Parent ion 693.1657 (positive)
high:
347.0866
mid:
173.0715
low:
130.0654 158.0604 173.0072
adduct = [2M+H]+
formula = C17H15FN2O3S
fragments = 173.0715 C10H9N2O+
smiles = Cc1cc(S(=O)(=O)NCc2cc(=O)[nH]c3ccccc23)ccc1F
instrument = Bruker timsTOF Pro 2
collision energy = stepped 20/40/60 eV
ccs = 251.2
